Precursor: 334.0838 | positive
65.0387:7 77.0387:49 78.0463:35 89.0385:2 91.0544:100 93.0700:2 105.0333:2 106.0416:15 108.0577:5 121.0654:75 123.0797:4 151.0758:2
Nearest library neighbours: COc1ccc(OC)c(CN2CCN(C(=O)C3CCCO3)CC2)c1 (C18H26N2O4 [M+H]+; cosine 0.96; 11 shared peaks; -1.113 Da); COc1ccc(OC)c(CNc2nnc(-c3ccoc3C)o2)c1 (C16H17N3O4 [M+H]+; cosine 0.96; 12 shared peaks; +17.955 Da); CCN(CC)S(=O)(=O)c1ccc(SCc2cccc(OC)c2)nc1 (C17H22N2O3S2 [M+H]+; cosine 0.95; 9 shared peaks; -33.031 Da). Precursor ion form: [M+H]+. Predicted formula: C13H14F3N3O2S. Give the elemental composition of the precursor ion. C13H15F3N3O2S+. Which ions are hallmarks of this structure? 91.0544 = benzyl/tropylium, 77.0387 = phenyl. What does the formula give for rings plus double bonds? 7. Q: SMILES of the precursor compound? COc1ccc(OC)c(CNc2nnc(CC(F)(F)F)s2)c1. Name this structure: N-[(2,5-dimethoxyphenyl)methyl]-5-(2,2,2-trifluoroethyl)-1,3,4-thiadiazol-2-amine. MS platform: Bruker timsTOF Pro 2. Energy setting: 60 eV. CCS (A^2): 170.2.
